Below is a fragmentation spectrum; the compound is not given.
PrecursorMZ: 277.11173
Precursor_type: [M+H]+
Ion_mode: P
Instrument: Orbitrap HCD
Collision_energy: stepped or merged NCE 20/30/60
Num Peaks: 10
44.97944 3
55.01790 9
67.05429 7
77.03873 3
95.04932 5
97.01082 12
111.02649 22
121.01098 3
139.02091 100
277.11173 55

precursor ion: C13H17N4OS+
formula: C13H16N4OS
rdbe: 8
smiles: CCc1ccsc1C(=O)Nc1nnc(C)n1C1CC1
